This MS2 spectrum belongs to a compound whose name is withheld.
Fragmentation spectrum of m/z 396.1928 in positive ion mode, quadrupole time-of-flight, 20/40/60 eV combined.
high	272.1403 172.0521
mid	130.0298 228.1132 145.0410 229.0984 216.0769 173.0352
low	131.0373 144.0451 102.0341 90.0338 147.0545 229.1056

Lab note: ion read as [M+H]+, so M = 396.1928 - 1.0073 = 395.1855 Da.
10 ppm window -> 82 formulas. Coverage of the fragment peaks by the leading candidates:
C19H26FN3O5 -0.3 ppm, 100%
C15H25N9O2S +0.8 ppm, 100%
C22H25N3O4 +2.6 ppm, 100%
Parsimony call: C22H25N3O4 (+2.6 ppm, RDBE 12) beats C19H26FN3O5, which covers the fragments equally but needs more heteroatom kinds.
Working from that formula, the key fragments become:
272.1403 C15H18N3O2+, loss of C7H8O2
229.0984 C13H13N2O2+, loss of C9H13NO2
228.1132 C13H14N3O+, loss of C9H12O3
216.0769 C11H10N3O2+, loss of C11H16O2
173.0352 C9H5N2O2+, loss of C13H21NO2
172.0521 C9H6N3O+, loss of C13H20O3
145.0410 C8H5N2O+, loss of C14H21NO3
131.0373 C8H5NO+, loss of C14H21N2O3
130.0298 C8H4NO+, loss of C14H22N2O3
Suggested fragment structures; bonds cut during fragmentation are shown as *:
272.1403 *CCN(*)C(=O)c1nn(CC(C)C)c(=O)c2ccccc12
229.0984 *C(=O)c1nn(CC(C)C)c(=O)c2ccccc12
173.0352 *C(=O)c1nn(*)c(=O)c2ccccc12
145.0410 *c1nn(*)c(=O)c2ccccc12
Solution: 4-[3-(5-methylfuran-2-yl)morpholine-4-carbonyl]-2-(2-methylpropyl)-1,2-dihydrophthalazin-1-one (C22H25N3O4), SMILES c1cccc2c(=O)n(CC(C)C)nc(C(=O)N3CCOCC3c3ccc(C)o3)c12.
